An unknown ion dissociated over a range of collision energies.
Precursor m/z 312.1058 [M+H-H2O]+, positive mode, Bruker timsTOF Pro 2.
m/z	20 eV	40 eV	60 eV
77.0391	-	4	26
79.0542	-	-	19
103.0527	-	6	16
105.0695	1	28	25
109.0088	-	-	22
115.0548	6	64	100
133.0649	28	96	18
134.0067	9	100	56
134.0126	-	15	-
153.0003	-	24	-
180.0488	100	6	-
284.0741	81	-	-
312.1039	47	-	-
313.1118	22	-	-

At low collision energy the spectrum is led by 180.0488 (C9H10NOS+); at high energy, 115.0548 (C9H7+) takes over.
fragments	284.0741 C16H14NO2S+, 180.0488 C9H10NOS+, 153.0003 C7H5O2S+, 134.0067 C7H4NS+, 133.0649 C9H9O+, 115.0548 C9H7+, 105.0695 C8H9+, 103.0527 C8H7+
formula	C18H19NO3S
smiles	CCS(=O)c1ccccc1C(=O)NC1c2ccccc2CC1O
